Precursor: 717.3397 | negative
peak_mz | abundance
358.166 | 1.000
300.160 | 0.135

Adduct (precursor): [2M-H]-
Give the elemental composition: C20H25NO5
Predicted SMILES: O=C(O)COc1cccc(C(=O)N2CC3(CCOCC3)C3CCCC32)c1
Instrument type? Bruker timsTOF Pro 2
Collision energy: 40 eV
Collision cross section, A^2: 251.0
